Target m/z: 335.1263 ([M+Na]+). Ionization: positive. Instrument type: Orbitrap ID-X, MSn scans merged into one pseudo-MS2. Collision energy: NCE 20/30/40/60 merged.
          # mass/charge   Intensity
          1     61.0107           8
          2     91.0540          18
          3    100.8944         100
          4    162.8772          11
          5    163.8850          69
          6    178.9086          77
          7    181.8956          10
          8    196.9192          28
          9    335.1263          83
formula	C19H20O4
fragments	91.0540 C7H7+
class	Benzenoids > Benzene and substituted derivatives > Benzoic acids and derivatives
name	Benzyl butyl phthalate
smiles	CCCCOC(=O)c1ccccc1C(=O)OCc1ccccc1
